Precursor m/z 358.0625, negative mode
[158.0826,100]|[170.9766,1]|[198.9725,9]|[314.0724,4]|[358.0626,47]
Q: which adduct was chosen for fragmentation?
[M-H]-
Best-fit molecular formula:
C16H19Cl2NO4
Peak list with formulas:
314.0724 C15H18Cl2NO2-, 198.9725 C9H5Cl2O-, 158.0826 C7H12NO3-
Identify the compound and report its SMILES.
O=C(CCc1cccc(Cl)c1Cl)N(CC(=O)O)C1CCOCC1
MS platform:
Bruker timsTOF Pro 2
Which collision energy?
stepped 20/40/60 eV
Collision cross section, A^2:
184.4
